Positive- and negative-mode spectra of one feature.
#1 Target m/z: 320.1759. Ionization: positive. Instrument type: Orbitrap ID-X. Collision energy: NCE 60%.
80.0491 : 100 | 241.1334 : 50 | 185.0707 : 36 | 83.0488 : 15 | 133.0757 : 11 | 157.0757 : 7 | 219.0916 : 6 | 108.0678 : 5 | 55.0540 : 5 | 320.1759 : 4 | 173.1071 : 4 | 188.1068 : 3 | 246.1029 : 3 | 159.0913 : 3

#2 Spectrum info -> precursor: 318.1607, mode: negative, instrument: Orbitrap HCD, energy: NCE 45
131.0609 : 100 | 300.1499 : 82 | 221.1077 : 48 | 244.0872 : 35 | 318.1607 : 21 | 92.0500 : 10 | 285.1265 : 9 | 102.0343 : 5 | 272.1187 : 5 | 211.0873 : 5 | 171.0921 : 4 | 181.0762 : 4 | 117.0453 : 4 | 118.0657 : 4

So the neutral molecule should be 319.1686 from 320.1759 as [M+H]+; 319.1680 from 318.1607 as [M-H]-.
Question: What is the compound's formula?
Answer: C20H21N3O
Question: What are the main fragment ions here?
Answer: from the [M+H]+ precursor, 241.1334 C15H17N2O+, 185.0707 C11H9N2O+, 133.0757 C8H9N2+, 83.0488 C5H7O+, 80.0491 C5H6N+
Question: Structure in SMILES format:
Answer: CC1(C)CC(=O)C2=C(C1)Nc1ccccc1NC2c1ccccn1
